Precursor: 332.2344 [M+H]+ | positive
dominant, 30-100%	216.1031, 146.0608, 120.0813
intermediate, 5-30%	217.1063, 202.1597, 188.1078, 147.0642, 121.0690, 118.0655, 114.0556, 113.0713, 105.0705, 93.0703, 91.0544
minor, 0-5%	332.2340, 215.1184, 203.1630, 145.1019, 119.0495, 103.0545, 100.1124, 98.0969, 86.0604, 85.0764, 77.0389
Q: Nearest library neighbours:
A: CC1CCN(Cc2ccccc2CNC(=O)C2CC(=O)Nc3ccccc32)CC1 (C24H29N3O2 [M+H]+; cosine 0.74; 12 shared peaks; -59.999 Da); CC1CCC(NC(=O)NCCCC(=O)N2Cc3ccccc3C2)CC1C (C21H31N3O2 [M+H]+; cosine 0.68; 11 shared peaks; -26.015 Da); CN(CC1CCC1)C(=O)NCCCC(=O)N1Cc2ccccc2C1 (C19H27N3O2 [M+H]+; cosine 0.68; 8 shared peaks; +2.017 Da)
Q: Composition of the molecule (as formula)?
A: C19H29N3O2
Q: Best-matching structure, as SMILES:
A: CC(CC(N)=O)C(=O)NCc1ccccc1CN1CCCCCC1
Q: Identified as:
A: N-({2-[(azepan-1-yl)methyl]phenyl}methyl)-2-methylbutanediamide
Q: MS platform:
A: Bruker timsTOF Pro 2
Q: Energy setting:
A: 40 eV
Q: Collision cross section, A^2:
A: 178.4
